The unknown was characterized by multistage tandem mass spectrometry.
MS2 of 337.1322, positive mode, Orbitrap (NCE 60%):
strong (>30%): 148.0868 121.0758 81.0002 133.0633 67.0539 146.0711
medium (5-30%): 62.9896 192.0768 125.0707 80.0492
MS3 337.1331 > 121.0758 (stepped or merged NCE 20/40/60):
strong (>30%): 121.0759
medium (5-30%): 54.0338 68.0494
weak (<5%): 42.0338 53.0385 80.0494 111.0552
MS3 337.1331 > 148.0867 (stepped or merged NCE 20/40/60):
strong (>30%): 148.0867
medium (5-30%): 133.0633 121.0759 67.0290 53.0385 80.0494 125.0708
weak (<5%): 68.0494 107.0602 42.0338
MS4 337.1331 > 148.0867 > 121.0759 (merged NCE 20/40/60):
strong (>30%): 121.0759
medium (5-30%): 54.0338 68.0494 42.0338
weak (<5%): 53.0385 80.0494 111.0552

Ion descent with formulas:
C15H21N4O3S+ -(C7H11NO3S)-> C8H10N3+ -(CHN)-> C7H9N2+
Which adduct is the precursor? [M+H]+. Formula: C15H20N4O3S. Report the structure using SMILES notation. Cc1cc(C(=O)NC(C)C2(S(C)(=O)=O)CC2)n2nc(C)cc2n1.
